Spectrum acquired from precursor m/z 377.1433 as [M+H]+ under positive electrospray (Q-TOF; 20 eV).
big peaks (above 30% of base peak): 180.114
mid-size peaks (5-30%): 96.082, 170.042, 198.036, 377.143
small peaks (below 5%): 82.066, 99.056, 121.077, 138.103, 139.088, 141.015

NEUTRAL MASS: 376.1347
FORMULA: C18H18F2N4O3
GROUPS: amide; benzene ring; pyrrolidine; aryl fluoride
SMILES: Cc1nnc(C23CCC2CCN3C(=O)CNC(=O)c2ccc(F)cc2F)o1
